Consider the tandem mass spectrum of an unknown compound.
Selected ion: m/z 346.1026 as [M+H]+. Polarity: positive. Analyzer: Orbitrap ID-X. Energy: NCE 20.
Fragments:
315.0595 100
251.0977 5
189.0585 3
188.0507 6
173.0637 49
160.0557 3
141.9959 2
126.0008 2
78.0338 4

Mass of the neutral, [M+H]+ basis: 346.1026 - 1.0073 = 345.0953 Da
Mass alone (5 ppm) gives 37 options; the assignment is C17H16FN3O2S, error +1.7 ppm, RDBE 11.
Sub-formulas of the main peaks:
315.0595 C16H12FN2O2S+, loss of methylamine (CH5N)
160.0557 C10H7FN+, loss of C7H10N2O2S
78.0338 C5H4N+, loss of C12H13FN2O2S
The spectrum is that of Vonoprazan, C17H16FN3O2S, SMILES c1ccc(S(=O)(=O)n2cc(CNC)cc2-c2ccccc2F)cn1.
